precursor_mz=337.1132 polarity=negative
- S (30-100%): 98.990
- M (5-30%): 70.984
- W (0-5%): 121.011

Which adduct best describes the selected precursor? [M-H]-. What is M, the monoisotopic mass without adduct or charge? 338.1201. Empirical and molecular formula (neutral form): C18H18N4OS. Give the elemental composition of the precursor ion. C18H17N4OS-. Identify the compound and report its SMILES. CCc1cccc(NC(=O)c2ccc(CSc3nnc[nH]3)cc2)c1. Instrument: Bruker timsTOF Pro 2. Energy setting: 60 eV. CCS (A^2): 182.6.
